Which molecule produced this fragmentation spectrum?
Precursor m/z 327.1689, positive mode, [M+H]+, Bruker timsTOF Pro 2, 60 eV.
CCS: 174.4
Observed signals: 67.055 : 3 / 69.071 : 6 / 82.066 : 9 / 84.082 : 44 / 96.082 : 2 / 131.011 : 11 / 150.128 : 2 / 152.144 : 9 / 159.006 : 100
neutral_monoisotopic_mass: 326.1606. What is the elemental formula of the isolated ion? C17H22F3N2O+. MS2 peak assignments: 159.006 C7H2F3O+; 131.011 C6H2F3+; 84.082 C5H10N+. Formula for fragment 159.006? C7H2F3O+. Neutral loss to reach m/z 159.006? C10H20N2. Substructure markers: 84.082 = tetrahydropyridinium (piperidine type). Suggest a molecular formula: C17H21F3N2O. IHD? 7. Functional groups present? amide, tertiary amine, benzene ring, piperidine, aryl fluoride. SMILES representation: Fc1c(C(=O)NC2CCN(C3CCCC3)CC2)ccc(F)c1F.
